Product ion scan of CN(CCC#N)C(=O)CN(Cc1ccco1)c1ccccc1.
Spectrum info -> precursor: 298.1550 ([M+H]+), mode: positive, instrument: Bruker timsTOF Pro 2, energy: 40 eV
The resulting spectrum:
m/z  rel_int  assignment
81.0339  100  C5H5O+
106.0656  18  C7H8N+
118.0656  13  C8H8N+
130.0659  45  C9H8N+
144.0815  13  C10H10N+
167.0734  22  C12H9N+
168.0812  41  C12H10N+
186.0922  28  C12H12NO+
